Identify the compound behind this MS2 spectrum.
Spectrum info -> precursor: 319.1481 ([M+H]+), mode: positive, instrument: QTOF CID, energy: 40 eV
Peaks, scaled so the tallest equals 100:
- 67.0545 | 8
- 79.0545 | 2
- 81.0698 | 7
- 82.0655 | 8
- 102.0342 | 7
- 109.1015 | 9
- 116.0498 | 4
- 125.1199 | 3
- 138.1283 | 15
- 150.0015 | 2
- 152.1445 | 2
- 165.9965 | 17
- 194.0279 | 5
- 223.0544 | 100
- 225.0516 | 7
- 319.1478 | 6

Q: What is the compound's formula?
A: C17H22N2O2S
Q: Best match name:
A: 4-[2-(octahydro-1H-indol-1-yl)ethanesulfonyl]benzonitrile
Q: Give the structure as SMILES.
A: N#Cc1ccc(S(=O)(=O)CCN2CCC3CCCCC32)cc1
